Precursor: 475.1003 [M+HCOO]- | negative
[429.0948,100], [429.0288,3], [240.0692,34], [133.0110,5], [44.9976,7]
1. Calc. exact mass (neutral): 430.1021
2. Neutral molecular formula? C21H22N2O4S2
3. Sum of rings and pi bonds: 12
4. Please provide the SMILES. O=C(NCCc1ccc(S(=O)(=O)N2CCOCC2)cc1)c1cc2ccccc2s1
5. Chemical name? N-{2-[4-(morpholin-4-ylsulfonyl)phenyl]ethyl}-1-benzothiophene-2-carboxamide
6. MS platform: Orbitrap ID-X
7. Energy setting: NCE 20
